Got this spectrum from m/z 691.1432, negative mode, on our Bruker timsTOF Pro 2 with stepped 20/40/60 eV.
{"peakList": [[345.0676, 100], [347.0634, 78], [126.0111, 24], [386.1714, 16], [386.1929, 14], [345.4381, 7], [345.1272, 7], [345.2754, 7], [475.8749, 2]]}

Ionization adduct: [2M-H]-. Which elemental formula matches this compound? C14H19ClN2O4S. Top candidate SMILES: CC1(C)CC(NC(=O)c2ccc(S(N)(=O)=O)c(Cl)c2)CCO1.
